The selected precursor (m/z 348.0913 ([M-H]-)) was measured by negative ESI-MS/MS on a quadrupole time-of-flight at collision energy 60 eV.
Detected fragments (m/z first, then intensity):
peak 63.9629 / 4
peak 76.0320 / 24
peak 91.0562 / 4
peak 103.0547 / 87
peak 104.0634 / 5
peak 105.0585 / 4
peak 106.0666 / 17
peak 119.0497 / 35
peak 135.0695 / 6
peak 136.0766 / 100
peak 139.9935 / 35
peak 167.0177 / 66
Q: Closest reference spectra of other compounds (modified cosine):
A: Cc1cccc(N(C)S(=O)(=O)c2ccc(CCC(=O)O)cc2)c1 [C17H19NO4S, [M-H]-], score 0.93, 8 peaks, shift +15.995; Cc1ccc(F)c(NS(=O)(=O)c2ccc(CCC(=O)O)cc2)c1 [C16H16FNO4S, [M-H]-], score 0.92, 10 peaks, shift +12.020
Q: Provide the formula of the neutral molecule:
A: C17H19NO5S
Q: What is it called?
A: 3-(4-{[3-(methoxymethyl)phenyl]sulfamoyl}phenyl)propanoic acid
Q: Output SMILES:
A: COCc1cccc(NS(=O)(=O)c2ccc(CCC(=O)O)cc2)c1
